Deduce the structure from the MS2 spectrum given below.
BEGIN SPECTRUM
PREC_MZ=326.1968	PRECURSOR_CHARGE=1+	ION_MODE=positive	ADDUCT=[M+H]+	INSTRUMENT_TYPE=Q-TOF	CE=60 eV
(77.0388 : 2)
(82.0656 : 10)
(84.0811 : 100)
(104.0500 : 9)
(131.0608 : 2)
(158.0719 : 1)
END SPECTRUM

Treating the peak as [M+H]+ leaves a neutral of 326.1968 - 1.0073 = 325.1895 Da.
Taking C18H23N5O from the 20 candidates at 10 ppm (-2.3 ppm error, RDBE 10).
Assign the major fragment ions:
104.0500 C7H6N+, loss of C11H18N4O
84.0811 C5H10N+, loss of C13H14N4O
82.0656 C5H8N+, loss of C13H16N4O
Fragment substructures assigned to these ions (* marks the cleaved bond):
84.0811 *C1CCCN1C
82.0656 *C1CCCN1C
Formula C18H23N5O - structure CN1CCCC1C(=O)N(Cc1ccc(-n2cncn2)cc1)C1CC1.
